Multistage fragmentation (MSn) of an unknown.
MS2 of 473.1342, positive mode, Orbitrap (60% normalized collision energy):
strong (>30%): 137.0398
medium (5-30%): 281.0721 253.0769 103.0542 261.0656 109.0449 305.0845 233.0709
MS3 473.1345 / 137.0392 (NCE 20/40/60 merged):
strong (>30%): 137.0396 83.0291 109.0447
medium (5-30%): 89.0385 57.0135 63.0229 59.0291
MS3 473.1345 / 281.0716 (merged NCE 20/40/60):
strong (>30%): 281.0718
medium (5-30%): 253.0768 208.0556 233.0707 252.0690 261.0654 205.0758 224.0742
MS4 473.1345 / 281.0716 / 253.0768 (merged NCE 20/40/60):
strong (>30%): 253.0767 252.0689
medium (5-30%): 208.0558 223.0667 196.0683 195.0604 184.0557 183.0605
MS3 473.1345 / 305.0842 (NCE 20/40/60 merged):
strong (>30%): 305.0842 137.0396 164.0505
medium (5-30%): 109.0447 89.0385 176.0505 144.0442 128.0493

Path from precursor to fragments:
C22H17F4N6O2+, minus C14H11F3N6O gives C8H6FO+
C22H17F4N6O2+, minus C6H7F3N4 gives C16H10FN2O2+, minus CO gives C15H10FN2O+
How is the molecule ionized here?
[M+H]+
Suggest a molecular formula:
C22H16F4N6O2
Propose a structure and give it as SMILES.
c1(F)ccc(Cc2n[nH]c(=O)c3ccccc23)cc1C(=O)N1CCn2nc(C(F)(F)F)nc2C1
Annotated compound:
Fluzoparib
